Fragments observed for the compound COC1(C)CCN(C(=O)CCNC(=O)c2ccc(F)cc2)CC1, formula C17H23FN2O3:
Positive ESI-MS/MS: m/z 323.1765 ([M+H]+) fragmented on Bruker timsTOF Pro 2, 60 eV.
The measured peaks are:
74.016:26 75.024:41 95.030:390[C6H4F+] 123.025:999[C7H4FO+]
